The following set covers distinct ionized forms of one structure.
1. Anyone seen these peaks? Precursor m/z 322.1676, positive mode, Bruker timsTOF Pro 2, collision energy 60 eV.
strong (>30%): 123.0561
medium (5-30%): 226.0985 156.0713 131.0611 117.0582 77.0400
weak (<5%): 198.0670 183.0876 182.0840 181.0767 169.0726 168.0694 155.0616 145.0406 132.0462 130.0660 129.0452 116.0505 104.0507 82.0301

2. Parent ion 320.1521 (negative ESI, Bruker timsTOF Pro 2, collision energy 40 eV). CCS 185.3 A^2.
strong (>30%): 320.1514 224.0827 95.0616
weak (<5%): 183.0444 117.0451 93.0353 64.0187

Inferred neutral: 321.1603 from 322.1676 as [M+H]+, 321.1594 from 320.1521 as [M-H]-
{"formula": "C18H19N5O", "fragments": "from the [M+H]+ precursor, 226.0985 C13H12N3O+, 198.0670 C11H8N3O+, 156.0713 C10H8N2+, 123.0561 C6H7N2O+, 77.0400 C6H5+", "name": "N-(3-cyclopropyl-1-phenyl-1H-pyrazol-5-yl)-1,3-dimethyl-1H-pyrazole-5-carboxamide", "smiles": "Cc1cc(C(=O)Nc2cc(C3CC3)nn2-c2ccccc2)n(C)n1"}
